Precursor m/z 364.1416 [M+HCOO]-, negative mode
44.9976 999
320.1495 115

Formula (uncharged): C18H17N5O. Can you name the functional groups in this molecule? nitrile, benzene ring, pyridine, morpholine, imidazole. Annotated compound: 3-methyl-1-[(4-morpholinylmethylene)amino]pyrido[1,2-a]benzimidazole-4-carbonitrile. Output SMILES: Cc1cc(N=CN2CCOCC2)n2c(nc3ccccc32)c1C#N. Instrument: Orbitrap ID-X. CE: NCE 15/20/60 merged.
